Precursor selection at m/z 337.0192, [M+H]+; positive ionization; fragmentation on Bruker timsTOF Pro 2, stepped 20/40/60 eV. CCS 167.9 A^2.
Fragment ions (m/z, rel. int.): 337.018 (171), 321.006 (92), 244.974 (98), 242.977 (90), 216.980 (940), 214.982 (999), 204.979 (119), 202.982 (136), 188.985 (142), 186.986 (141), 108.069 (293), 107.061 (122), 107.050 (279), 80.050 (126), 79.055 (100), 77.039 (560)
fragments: 214.982 C7H8BrN2O+, 186.986 C6H8BrN2+, 108.069 C6H8N2+, 107.050 C7H7O+, 77.039 C6H5+
formula: C14H13BrN2O3
rdbe: 9
groups: amide, benzene ring, pyridine, aryl bromide
name: N-(5-bromo-1-methyl-2-oxo-1,2-dihydropyridin-3-yl)-2-phenoxyacetamide
smiles: Cn1cc(Br)cc(NC(=O)COc2ccccc2)c1=O
